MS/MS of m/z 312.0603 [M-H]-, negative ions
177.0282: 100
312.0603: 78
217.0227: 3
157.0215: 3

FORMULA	C13H10F3N3O3
FRAGMENTS	217.0227 C8H4F3N2O2-, 177.0282 C6H4F3N2O-
SMILES	C(F)(F)(F)c1c[nH]c(=O)c(NC(=O)Cn2ccccc2=O)c1
INSTRUMENT	Bruker timsTOF Pro 2
COLLISION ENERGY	20 eV
CCS	166.3
